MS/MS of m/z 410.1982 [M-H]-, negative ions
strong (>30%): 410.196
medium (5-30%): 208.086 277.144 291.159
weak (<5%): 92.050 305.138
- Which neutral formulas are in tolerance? C25H25N5O (-1.1 ppm), C19H30ClN5O3 (+4.3 ppm), C14H28ClF2N9O (-4.5 ppm); 34 CHNOPSFCl formulas within 5 ppm
- Which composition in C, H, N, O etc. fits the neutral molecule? C25H25N5O
- Mass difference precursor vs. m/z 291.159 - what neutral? C7H5NO
- Elucidated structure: O=C(Cn1cc(-c2ccccc2)c2ncnc(N3CCCCC3)c21)Nc1ccccc1
- Compound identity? N-PHENYL-2-[7-PHENYL-4-(PIPERIDIN-1-YL)-5H-PYRROLO[3,2-D]PYRIMIDIN-5-YL]ACETAMIDE
- Instrument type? Orbitrap ID-X
- Energy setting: NCE 20
